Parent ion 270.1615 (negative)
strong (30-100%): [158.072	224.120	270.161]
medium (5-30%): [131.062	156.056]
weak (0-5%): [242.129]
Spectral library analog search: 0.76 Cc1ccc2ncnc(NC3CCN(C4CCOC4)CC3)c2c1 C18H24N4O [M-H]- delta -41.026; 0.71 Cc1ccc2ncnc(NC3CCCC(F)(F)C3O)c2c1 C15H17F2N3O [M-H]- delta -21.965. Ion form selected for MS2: [M-H]-. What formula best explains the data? C16H21N3O. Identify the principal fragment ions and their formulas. 242.129 C14H16N3O-; 224.120 C14H14N3-; 158.072 C9H8N3-; 156.056 C9H6N3-; 131.062 C8H7N2-. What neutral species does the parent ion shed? C2H4 (ethylene) to 242.129; C2H6O (ethanol) to 224.120. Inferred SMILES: CCOC1CCCC1Nc1ncnc2ccc(C)cc12. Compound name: rac-N-[(1R,2R)-2-ethoxycyclopentyl]-6-methylquinazolin-4-amine. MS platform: Bruker timsTOF Pro 2. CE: 20/40/60 eV combined. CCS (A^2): 170.2.
